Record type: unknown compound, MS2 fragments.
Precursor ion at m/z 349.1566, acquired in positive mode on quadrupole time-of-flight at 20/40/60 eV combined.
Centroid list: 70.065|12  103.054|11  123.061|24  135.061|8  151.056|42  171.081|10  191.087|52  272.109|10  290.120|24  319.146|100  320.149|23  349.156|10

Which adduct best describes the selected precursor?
[M+H]+
Predicted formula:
C18H21FN2O4
Any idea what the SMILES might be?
O=C(NCCc1cc(F)cc2c1OCOC2)C1CC(=O)N(C2CC2)C1
